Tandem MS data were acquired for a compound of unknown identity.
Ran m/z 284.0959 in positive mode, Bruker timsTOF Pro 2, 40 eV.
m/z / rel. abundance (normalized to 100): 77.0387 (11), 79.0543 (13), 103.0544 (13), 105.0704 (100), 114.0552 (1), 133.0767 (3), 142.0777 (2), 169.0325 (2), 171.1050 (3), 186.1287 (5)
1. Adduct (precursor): [M+H]+
2. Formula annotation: C13H17NO4S
3. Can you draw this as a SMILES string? Cc1ccc(S(=O)(=O)N2CCC(C(=O)O)C2)cc1C
